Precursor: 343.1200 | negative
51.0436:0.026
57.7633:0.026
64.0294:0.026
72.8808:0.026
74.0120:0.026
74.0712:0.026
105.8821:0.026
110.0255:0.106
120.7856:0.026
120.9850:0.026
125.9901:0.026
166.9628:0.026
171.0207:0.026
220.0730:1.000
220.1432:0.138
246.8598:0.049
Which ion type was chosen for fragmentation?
[M-H]-
Neutral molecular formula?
C17H17FN4O3
Canonical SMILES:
O=C(NCc1nc(C2CC2)no1)C1CC(=O)N(c2ccc(F)cc2)C1
Which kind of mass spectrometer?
Bruker timsTOF Pro 2
Which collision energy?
stepped 20/40/60 eV
Collision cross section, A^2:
203.4
